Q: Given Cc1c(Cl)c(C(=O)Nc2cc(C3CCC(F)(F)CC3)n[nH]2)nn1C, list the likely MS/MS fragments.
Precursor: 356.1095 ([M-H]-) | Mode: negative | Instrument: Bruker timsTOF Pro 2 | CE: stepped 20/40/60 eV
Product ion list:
356.110 100 C15H17ClF2N5O-
336.104 3 C15H16ClFN5O-
226.080 37
206.074 44 C10H9FN3O-
186.068 6 C10H8N3O-
184.052 7
134.036 6 C6H4N3O-
108.020 6 C4H2N3O-
CCS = 192.4
